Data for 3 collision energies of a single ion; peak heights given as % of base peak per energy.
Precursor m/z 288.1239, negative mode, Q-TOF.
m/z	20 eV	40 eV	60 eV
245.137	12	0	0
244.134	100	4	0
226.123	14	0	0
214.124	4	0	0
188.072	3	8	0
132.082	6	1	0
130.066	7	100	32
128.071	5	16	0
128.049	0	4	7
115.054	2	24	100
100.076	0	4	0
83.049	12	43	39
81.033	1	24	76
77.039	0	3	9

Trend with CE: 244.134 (C15H18NO2-) dominant early, 115.054 (C9H7-) dominant late.
Question: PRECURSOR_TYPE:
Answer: [M-H]-
Question: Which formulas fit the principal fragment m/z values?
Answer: 244.134 C15H18NO2-, 226.123 C15H16NO-, 130.066 C9H8N-, 128.071 C6H10NO2-, 115.054 C9H7-, 83.049 C5H7O-, 81.033 C5H5O-
Question: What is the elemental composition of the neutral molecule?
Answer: C16H19NO4
Question: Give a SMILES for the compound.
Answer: O=C(NC1(C(=O)O)CCc2ccccc21)C1CCCCO1
Question: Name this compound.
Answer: 1-(oxane-2-amido)-2,3-dihydro-1H-indene-1-carboxylic acid
